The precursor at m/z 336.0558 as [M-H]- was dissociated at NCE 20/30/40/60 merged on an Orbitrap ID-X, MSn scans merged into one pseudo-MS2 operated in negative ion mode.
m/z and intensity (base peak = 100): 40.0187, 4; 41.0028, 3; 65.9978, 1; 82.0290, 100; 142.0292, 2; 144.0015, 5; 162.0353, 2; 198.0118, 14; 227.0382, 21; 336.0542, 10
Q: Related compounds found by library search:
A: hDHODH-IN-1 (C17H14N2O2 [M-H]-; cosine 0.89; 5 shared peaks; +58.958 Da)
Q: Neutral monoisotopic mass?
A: 337.0629
Q: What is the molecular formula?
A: C15H13ClFN3O3
Q: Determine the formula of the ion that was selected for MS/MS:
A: C15H12ClFN3O3-
Q: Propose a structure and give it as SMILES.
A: Cc1cc(C(=O)N2CC(C(=O)Nc3ccc(F)c(Cl)c3)C2)no1
